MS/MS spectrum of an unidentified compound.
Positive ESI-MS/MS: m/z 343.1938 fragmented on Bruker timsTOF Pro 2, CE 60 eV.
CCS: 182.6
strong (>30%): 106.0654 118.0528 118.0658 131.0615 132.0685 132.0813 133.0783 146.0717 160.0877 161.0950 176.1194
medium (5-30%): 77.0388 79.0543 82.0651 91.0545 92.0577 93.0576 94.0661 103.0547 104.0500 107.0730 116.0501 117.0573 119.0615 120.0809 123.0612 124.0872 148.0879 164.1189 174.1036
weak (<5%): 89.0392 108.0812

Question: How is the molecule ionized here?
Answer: [M+H]+
Question: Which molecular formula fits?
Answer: C19H23FN4O
Question: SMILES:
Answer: C1CC(c2ccc(N(C)C)nn2)N(C(=O)Cc2cc(C)ccc2F)C1
Question: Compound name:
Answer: 1-{2-[6-(dimethylamino)pyridazin-3-yl]pyrrolidin-1-yl}-2-(2-fluoro-5-methylphenyl)ethan-1-one
